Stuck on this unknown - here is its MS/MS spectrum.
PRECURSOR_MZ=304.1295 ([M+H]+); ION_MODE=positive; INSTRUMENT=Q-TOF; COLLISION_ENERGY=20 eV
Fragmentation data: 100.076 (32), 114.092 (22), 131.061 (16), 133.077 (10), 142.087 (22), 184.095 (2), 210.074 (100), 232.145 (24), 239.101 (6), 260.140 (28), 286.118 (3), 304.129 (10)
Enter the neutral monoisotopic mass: 303.1219. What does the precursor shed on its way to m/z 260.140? CO2. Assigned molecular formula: C15H17N3O4. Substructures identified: amide, benzene ring, morpholine. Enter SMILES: c1(-c2noc(=O)n2CC(=O)N2CCOC(C)C2)ccccc1.
